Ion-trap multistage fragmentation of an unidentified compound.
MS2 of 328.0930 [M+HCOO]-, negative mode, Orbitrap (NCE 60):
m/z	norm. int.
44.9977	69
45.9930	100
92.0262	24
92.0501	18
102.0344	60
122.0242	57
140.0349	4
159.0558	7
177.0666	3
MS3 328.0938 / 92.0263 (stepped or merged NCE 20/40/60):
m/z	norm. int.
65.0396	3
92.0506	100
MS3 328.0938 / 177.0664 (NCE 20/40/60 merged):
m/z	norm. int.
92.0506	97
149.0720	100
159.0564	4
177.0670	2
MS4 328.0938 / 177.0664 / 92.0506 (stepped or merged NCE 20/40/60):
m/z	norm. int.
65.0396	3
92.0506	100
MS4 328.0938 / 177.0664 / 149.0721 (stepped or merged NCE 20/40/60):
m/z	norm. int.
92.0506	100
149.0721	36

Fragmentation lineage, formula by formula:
C16H14N3O5-, minus C7H5NO3 gives C9H9N2O2-, minus C3H3NO2 gives C6H6N-
C16H14N3O5-, minus C7H5NO3 gives C9H9N2O2-, minus CO gives C8H9N2O-
{"formula": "C15H13N3O3", "smiles": "CN1C(=O)c2ccccc2NC1c1ccc([N+](=O)[O-])cc1"}
